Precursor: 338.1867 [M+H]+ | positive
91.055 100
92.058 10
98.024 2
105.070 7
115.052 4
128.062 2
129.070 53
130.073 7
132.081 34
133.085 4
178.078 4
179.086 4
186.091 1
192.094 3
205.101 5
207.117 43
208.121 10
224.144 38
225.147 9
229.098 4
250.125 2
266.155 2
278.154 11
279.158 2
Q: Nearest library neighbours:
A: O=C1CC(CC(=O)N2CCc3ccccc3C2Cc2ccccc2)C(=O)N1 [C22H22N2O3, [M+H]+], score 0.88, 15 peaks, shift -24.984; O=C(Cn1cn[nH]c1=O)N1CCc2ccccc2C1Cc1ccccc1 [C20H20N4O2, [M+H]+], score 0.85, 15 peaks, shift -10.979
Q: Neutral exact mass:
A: 337.1790
Q: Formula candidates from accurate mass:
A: C11H25FN7O2P (+0.8 ppm), C20H23N3O2 (+1.2 ppm), C17H27ClF3N (+3.0 ppm), C15H24ClN7 (+3.7 ppm); 30 CHNOPSFCl formulas within 10 ppm
Q: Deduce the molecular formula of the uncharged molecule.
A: C20H23N3O2
Q: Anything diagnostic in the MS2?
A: 91.055 = benzyl/tropylium
Q: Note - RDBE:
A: 11
Q: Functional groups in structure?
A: amide, urea, benzene ring
Q: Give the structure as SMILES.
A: NC(=O)NCCC(=O)N1CCc2ccccc2C1Cc1ccccc1
Q: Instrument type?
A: Bruker timsTOF Pro 2
Q: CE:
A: 40 eV
Q: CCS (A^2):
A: 178.8
